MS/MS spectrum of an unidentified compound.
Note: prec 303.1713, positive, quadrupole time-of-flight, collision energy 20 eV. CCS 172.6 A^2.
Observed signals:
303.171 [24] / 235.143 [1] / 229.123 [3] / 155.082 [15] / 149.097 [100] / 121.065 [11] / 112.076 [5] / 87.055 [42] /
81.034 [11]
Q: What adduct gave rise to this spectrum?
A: [M+H]+
Q: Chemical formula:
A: C17H22N2O3
Q: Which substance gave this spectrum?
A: 1-[1-(3-ethoxyphenyl)ethyl]-3-[(furan-2-yl)methyl]-3-methylurea
Q: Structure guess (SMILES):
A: CCOc1cccc(C(C)NC(=O)N(C)Cc2ccco2)c1
